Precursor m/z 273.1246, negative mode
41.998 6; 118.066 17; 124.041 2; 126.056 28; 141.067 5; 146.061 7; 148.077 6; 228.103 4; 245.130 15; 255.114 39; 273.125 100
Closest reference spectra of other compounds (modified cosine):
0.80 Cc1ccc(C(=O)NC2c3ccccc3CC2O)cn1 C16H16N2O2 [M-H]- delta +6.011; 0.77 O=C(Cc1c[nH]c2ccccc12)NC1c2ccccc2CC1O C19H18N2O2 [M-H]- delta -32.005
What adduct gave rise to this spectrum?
[M-H]-
Identify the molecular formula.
C15H18N2O3
Fragment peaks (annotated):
255.114 C15H15N2O2-; 126.056 C6H8NO2-; 118.066 C8H8N-
Are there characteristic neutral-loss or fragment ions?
41.998 = cyanate
In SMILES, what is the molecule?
O=C1CC(C(=O)NC2c3ccccc3CC2O)CCN1
Instrument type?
Orbitrap ID-X
Energy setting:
NCE 20%
